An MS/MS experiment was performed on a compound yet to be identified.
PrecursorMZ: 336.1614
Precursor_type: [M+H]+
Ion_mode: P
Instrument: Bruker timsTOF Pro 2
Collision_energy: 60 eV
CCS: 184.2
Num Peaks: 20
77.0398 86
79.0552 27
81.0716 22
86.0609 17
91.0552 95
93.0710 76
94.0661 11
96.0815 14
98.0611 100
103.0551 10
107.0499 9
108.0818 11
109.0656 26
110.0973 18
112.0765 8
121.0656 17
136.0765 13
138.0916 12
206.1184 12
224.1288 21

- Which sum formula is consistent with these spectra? C18H22FNO4
- What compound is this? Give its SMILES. O=C(O)C1CC12CCN(C(=O)CCCOc1cccc(F)c1)CC2
